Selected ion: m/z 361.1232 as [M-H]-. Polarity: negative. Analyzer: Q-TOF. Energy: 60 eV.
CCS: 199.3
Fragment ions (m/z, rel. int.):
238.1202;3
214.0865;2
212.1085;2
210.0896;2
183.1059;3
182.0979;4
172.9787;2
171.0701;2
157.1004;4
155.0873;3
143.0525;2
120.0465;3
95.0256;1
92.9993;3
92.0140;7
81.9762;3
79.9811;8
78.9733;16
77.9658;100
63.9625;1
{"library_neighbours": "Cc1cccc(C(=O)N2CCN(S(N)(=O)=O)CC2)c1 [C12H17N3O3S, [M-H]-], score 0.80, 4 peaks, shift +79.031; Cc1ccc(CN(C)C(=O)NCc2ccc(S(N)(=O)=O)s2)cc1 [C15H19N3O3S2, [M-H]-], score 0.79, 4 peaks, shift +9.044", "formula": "C18H22N2O4S", "groups": "amide, sulfonamide, benzene ring, furan", "smiles": "CC(C)c1ccc(CN(C(=O)c2coc(S(N)(=O)=O)c2)C2CC2)cc1"}
